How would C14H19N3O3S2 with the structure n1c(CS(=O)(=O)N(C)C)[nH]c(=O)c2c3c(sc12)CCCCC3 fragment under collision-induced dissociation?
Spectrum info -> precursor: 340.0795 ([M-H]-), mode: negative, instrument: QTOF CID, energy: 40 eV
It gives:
[192.0486 28, 204.0360 11, 232.0676 72, 247.0546 100, 276.1163 2, 340.0783 7]
CCS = 178.5
